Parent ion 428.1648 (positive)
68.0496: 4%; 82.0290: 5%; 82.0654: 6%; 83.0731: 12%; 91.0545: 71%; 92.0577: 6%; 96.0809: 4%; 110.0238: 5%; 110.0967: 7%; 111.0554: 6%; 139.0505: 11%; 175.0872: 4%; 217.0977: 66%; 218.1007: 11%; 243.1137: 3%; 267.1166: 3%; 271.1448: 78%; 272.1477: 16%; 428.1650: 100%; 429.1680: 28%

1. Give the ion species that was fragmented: [M+H]+
2. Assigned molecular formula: C22H25N3O4S
3. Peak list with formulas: 271.1448 C16H19N2O2+; 217.0977 C12H13N2O2+; 139.0505 C6H7N2O2+; 111.0554 C5H7N2O+; 110.0967 C7H12N+; 91.0545 C7H7+; 83.0731 C5H9N+; 82.0654 C5H8N+
4. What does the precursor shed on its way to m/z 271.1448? C6H7NO2S
5. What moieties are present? imide, tertiary amine, sulfonamide, benzene ring, piperidine
6. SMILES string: O=C1CC(N2CCC(NS(=O)(=O)c3ccccc3)CC2)C(=O)N1Cc1ccccc1
7. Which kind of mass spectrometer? Bruker timsTOF Pro 2
8. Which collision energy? stepped 20/40/60 eV
9. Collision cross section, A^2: 198.9
